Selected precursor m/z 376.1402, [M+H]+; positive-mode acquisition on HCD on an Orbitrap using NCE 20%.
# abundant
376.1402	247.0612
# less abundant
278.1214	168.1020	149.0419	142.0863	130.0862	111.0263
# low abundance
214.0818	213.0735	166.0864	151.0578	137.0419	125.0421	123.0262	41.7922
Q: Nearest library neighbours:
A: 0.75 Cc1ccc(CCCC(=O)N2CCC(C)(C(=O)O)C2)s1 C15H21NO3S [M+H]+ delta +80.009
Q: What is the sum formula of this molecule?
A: C20H25NO2S2
Q: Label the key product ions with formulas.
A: 278.1214 C15H20NO2S+, 247.0612 C14H15S2+, 149.0419 C9H9S+
Q: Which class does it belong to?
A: Piperidines / Piperidinecarboxylic acids and derivatives
Q: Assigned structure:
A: C(CCN1CCCC(C(=O)O)C1)=C(c1sccc1C)c1sccc1C
Q: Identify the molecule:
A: tiagabine
